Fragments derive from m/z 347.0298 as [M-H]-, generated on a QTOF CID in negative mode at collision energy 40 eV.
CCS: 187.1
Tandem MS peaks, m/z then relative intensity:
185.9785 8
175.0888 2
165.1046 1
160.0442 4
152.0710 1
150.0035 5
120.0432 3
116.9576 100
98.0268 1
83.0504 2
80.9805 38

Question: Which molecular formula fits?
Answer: C13H17ClN2O3S2
Question: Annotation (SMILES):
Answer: S1(=O)(=O)CC(NC(=O)c2ccc(Cl)s2)C(N2CCCC2)C1
